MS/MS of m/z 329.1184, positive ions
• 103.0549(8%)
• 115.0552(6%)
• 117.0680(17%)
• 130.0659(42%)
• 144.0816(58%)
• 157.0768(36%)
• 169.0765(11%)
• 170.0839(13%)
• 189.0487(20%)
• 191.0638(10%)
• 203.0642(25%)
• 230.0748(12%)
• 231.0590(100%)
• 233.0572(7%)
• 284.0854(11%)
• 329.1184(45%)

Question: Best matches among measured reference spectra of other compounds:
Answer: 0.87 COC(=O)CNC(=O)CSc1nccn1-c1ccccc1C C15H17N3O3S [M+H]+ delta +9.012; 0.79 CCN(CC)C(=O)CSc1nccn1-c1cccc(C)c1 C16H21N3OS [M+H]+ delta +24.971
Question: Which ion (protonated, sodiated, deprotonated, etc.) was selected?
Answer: [M+H]+
Question: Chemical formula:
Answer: C15H16N6OS
Question: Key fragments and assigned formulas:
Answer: 231.0590 C12H11N2OS+; 230.0748 C12H12N3S+; 203.0642 C11H11N2S+; 191.0638 C10H11N2S+; 189.0487 C10H9N2S+; 157.0768 C10H9N2+
Question: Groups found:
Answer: amide; thioether; benzene ring; imidazole
Question: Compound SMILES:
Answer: Cc1ccccc1-n1ccnc1SCC(=O)NCc1c[nH]nn1
Question: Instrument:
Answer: Bruker timsTOF Pro 2
Question: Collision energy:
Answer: 20/40/60 eV combined
Question: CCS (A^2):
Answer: 179.8
